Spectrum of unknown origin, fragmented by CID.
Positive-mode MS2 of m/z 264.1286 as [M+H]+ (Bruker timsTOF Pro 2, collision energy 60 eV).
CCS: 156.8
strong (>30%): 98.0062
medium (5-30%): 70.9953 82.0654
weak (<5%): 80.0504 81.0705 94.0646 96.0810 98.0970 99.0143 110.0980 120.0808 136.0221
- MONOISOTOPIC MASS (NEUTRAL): 263.1205
- Note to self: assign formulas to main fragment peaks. 98.0062 C4H4NS+; 96.0810 C6H10N+; 82.0654 C5H8N+
- What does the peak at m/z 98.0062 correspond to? C4H4NS+
- Seeing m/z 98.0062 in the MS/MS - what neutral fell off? C8H14N4
- Predicted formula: C12H17N5S
- Double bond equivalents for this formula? 7
- Annotation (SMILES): c1ncn(CC2CCCCN2Cc2cscn2)n1
